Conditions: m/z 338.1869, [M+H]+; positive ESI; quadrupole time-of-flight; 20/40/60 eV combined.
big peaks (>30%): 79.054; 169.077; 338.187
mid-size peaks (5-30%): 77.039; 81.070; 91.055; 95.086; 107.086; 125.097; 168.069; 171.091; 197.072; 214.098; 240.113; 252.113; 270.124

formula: C20H23N3O2
groups: amide; benzene ring
smiles: n1c(C(=O)NC2CCOC(C3CC3)C2)c(C2CC2)nc2ccccc12
name: 3-cyclopropyl-N-(2-cyclopropyloxan-4-yl)quinoxaline-2-carboxamide
